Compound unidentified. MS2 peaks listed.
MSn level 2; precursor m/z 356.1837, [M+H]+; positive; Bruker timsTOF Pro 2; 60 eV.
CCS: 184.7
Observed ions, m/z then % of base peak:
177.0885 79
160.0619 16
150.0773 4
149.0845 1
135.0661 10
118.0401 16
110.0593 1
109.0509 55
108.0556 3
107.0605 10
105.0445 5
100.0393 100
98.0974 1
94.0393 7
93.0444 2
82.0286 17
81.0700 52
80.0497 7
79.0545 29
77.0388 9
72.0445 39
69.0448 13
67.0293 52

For [M+H]+ the neutral molecule weighs 356.1837 - 1.0073 = 355.1764.
Formula: C17H21N7O2, +2.1 ppm, RDBE 11 (one of 46 candidates at 10 ppm).
Peak-by-peak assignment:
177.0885 C7H9N6+, loss of C10H13NO2
118.0401 C6H4N3+, loss of C11H18N4O2
109.0509 C4H5N4+, loss of C13H17N3O2
100.0393 C4H6NO2+, loss of C13H16N6
82.0286 C4H4NO+, loss of C13H18N6O
81.0700 C6H9+, loss of C11H13N7O2
79.0545 C6H7+, loss of C11H15N7O2
72.0445 C3H6NO+, loss of C14H16N6O
67.0293 C3H3N2+, loss of C14H19N5O2
Substructures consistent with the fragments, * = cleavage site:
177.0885 *Nc1cc(-n2cccn2)nc(N)n1
109.0509 *Nc1cc(*)nc(N)n1
100.0393 *N1C(=O)CCC1=O
81.0700 *C1CCC(*)CC1
Verdict: Nc1nc(NC2CCC(N3C(=O)CCC3=O)CC2)cc(-n2cccn2)n1 (formula C17H21N7O2).
